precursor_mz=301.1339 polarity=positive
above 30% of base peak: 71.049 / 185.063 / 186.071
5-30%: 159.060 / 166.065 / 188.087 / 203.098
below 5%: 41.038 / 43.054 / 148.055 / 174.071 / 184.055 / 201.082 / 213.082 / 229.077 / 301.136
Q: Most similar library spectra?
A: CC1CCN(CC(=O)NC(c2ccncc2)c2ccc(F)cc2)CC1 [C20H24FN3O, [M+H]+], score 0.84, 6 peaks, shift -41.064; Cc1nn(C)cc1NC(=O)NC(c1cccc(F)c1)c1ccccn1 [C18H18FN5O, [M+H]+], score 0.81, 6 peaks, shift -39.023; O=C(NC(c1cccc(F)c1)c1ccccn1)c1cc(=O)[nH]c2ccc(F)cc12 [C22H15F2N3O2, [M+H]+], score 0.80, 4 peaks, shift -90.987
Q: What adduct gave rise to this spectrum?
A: [M+H]+
Q: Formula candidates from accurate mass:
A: C12H18ClFN6 (+0.2 ppm), C20H16N2O (+1.2 ppm), C17H17FN2O2 (-2.6 ppm), C18H21O2P (-4.3 ppm), C19H21ClO (-4.9 ppm); 20 CHNOPSFCl formulas within 5 ppm
Q: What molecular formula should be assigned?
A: C17H17FN2O2
Q: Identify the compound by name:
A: N-{[2-(4-FLUOROPHENYL)PYRIDIN-3-YL]METHYL}OXOLANE-2-CARBOXAMIDE
Q: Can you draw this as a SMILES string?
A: O=C(NCc1cccnc1-c1ccc(F)cc1)C1CCCO1
Q: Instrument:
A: Orbitrap ID-X
Q: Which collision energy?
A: NCE 60%
